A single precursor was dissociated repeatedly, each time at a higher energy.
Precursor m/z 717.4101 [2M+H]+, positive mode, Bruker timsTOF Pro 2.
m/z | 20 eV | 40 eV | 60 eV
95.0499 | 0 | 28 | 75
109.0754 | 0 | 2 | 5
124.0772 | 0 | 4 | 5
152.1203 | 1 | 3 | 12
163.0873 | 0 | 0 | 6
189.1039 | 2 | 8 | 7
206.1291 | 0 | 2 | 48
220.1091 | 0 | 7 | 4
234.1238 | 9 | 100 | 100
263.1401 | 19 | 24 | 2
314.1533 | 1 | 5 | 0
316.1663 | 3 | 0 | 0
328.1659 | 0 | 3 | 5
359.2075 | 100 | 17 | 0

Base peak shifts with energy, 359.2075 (C19H27N4O3+) first, then 234.1238 (C12H16N3O2+) at the top of the ramp.
fragments	359.2075 C19H27N4O3+, 263.1401 C14H19N2O3+, 234.1238 C12H16N3O2+, 152.1203 C8H14N3+, 95.0499 C6H7O+
formula	C19H26N4O3
smiles	CN(Cc1occc1C)C(=O)C1CC(=O)N(CC)C1c1cnn(C)c1C
